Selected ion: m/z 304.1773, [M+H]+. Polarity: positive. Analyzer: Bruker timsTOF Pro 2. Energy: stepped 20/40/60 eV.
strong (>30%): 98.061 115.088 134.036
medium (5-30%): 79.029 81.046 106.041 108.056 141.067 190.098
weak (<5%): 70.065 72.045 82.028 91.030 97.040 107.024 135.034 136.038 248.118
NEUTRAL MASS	303.1695
FORMULA	C15H21N5O2
RDBE	8
SMILES	c1c(C#N)cc(NC(=O)NCC2CCC(=O)N2)n1C(C)(C)C
